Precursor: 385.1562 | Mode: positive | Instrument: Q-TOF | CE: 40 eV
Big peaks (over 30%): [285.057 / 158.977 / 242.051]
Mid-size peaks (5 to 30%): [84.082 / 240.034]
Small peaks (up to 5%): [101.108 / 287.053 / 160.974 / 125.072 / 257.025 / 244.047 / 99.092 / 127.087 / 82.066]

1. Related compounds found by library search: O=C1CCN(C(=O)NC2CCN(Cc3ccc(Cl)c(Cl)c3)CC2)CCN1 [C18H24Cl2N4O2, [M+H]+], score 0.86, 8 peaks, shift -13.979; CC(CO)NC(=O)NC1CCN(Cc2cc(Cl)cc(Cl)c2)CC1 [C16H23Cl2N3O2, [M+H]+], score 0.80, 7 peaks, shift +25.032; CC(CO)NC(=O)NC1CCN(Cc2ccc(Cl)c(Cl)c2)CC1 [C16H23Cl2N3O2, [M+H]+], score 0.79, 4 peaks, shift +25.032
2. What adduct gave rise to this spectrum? [M+H]+
3. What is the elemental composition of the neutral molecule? C18H26Cl2N4O
4. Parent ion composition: C18H27Cl2N4O+
5. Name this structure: (3R)-3-amino-N-{1-[(3,5-dichlorophenyl)methyl]piperidin-4-yl}piperidine-1-carboxamide
6. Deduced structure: NC1CCCN(C(=O)NC2CCN(Cc3cc(Cl)cc(Cl)c3)CC2)C1
